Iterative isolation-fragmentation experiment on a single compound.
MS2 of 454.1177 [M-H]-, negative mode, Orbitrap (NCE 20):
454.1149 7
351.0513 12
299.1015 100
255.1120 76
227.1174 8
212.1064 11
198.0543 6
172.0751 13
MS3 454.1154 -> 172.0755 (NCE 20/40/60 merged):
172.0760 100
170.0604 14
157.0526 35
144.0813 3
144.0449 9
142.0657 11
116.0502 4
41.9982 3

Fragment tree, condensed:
C23H21ClN3O5- -(C12H11ClN2O4)-> C11H10NO-
{"formula": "C23H22ClN3O5", "smiles": "CCC(NC(=O)C(Cc1cc(=O)[nH]c2ccccc12)NC(=O)c1ccc(Cl)cc1)C(=O)O"}
